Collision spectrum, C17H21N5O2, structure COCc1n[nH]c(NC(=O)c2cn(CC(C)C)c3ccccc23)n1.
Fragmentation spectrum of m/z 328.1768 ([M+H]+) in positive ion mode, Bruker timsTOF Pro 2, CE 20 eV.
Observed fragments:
124.083 : 67, 143.079 : 81, 200.107 : 1000 <C13H14NO+>, 266.088 : 152, 290.176 : 152
